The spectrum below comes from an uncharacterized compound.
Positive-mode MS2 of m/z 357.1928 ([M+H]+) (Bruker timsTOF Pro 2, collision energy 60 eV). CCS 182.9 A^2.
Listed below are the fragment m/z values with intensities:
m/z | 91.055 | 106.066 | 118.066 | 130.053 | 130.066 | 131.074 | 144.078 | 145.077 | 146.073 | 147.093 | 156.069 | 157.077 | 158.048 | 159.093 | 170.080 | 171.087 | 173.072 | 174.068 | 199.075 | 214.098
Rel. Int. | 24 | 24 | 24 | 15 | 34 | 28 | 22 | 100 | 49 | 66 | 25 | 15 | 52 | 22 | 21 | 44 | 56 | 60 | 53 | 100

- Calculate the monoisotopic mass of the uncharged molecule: 356.1848
- What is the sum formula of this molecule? C19H24N4O3
- Unsaturation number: 10
- Can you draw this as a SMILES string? Cc1ccc(-n2nc(C)cc2NC(=O)N2CCOC3(CCOC3)C2)cc1
